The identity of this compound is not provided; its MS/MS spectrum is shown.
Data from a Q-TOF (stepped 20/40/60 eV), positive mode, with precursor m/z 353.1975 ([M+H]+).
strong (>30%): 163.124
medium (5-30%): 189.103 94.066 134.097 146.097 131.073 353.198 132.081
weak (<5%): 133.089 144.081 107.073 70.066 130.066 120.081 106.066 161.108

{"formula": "C20H24N4O2", "smiles": "Cc1cccc(C2CCCN2C(=O)NCCc2cccc(C(N)=O)c2)n1"}
